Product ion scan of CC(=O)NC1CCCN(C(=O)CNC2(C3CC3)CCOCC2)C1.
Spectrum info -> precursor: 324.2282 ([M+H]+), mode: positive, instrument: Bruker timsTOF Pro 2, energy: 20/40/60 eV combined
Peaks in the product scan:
77.0393	3
79.0550	10
81.0706	15
84.0815	28
91.0549	3
95.0861	3
107.0862	3
125.0975	7
126.0926	5
141.1029	2
143.1182	34
154.1232	2
200.1403	100
324.2289	5
